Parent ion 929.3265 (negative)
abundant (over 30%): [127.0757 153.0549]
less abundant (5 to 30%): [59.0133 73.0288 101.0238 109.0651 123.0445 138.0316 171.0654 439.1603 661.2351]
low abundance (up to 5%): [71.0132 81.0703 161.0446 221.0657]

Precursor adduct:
[M-H]-
Determine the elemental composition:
C42H58O23
The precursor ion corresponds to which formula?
C42H57O23-
MS2 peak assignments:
171.0654 C8H11O4-, 138.0316 C7H6O3-, 101.0238 C4H5O3-, 73.0288 C3H5O2-, 59.0133 C2H3O2-
Do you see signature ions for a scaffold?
59.0133 = acetate or sugar cross-ring ion
SMILES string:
CC(=O)OCC1OC(OC(CC(=O)OCc2ccc(OC3OC(CO)C(O)C(O)C3O)cc2)(CC(C)C)C(=O)OCc2ccc(OC3OC(CO)C(O)C(O)C3O)cc2)C(O)C(O)C1O
What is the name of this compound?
Gymnoside III
Isolated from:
Gymnadenia conopsea
MS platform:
Orbitrap ID-X
Energy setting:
merged NCE 15/20/60
